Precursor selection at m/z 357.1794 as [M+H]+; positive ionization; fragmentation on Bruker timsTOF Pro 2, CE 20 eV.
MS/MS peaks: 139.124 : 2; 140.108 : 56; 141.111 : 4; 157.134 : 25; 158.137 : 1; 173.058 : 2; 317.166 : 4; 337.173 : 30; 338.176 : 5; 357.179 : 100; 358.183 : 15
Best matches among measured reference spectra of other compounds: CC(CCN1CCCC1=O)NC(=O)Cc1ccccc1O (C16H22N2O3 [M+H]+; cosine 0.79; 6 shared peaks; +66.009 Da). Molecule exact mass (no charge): 356.1712. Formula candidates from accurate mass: C15H24F4N2O3 (-0.5 ppm), C18H23F3N2O2 (+2.7 ppm), C23H23F3 (-8.6 ppm); 59 CHNOPSFCl formulas within 10 ppm. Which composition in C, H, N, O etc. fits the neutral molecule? C18H23F3N2O2. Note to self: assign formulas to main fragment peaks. 337.173 C18H23F2N2O2+, 317.166 C18H22FN2O2+, 157.134 C8H17N2O+, 140.108 C8H14NO+. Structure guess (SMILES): NC(=O)CCC1CCN(C(=O)CCc2ccc(C(F)(F)F)cc2)CC1.
